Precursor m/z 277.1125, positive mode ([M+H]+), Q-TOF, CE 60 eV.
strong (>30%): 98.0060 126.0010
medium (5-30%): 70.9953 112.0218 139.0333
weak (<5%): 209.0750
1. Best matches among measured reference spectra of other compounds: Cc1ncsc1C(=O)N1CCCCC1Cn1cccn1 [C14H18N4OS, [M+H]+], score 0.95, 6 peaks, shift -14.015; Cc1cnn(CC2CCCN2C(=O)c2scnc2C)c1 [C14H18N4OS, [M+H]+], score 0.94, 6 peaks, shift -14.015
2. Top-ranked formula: C13H16N4OS
3. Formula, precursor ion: C13H17N4OS+
4. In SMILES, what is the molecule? Cc1ncsc1C(=O)N1CCCC1Cn1cccn1
